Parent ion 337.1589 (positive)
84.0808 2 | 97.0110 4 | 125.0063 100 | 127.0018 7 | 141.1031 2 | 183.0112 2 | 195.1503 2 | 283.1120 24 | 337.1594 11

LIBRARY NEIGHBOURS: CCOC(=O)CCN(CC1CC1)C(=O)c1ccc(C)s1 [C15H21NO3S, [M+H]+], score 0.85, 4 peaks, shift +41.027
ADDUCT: [M+H]+
NEUTRAL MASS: 336.1508
CANDIDATE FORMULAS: C10H24N8OS2 (+0.5 ppm), C17H24N2O3S (+2.6 ppm), C17H24F4S (-5.5 ppm), C11H25N6O2PS (+5.6 ppm); 50 CHNOPSFCl formulas within 10 ppm
FORMULA: C17H24N2O3S
FRAGMENTS: 283.1120 C13H19N2O3S+, 125.0063 C6H5OS+, 97.0110 C5H5S+
DIAGNOSTIC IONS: 84.0808 = tetrahydropyridinium (piperidine type)
SMILES: Cc1ccc(C(=O)NC2CCN(C(=O)COCC3CC3)CC2)s1
INSTRUMENT: Bruker timsTOF Pro 2
COLLISION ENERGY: stepped 20/40/60 eV
CCS: 182.2
